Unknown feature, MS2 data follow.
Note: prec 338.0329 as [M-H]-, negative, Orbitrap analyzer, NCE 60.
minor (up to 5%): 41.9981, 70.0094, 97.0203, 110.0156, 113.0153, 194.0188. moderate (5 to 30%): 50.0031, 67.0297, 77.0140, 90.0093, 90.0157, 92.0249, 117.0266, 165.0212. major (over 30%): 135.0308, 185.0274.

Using [M-H]-, the arithmetic 338.0329 + 1.0073 gives 339.0402 Da for M.
53 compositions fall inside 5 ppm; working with C13H8F3N5OS (0.0 ppm; RDBE 11).
Fragment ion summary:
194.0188 C8H5FN3S-, loss of C5H2F2N2O
117.0266 C4H3F2N2-, loss of C9H4FN3OS
110.0156 C4HFN3-, loss of C9H6F2N2OS
97.0203 C4H2FN2-, loss of C9H5F2N3OS
92.0249 C4H2N3-, loss of C9H5F3N2OS
90.0093 C4N3-, loss of C9H7F3N2OS
77.0140 C4HN2-, loss of C9H6F3N3OS
67.0297 C3H3N2-, loss of C10H4F3N3OS
50.0031 C3N-, loss of C10H7F3N4OS
Candidate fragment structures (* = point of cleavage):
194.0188 *Nc1nc(-c2ccc(F)cc2)ns1
117.0266 *c1ccn(C(F)F)n1
67.0297 *c1ccn(*)n1
Result: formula C13H8F3N5OS, SMILES O=C(Nc1nc(-c2ccc(F)cc2)ns1)c1ccn(C(F)F)n1
